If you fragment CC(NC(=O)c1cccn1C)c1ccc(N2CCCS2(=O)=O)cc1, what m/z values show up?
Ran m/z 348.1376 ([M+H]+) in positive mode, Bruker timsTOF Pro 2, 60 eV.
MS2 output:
high, over 30%: m/z 82.0649 [C5H8N+], 141.0487
mid, 5 to 30%: m/z 219.0682
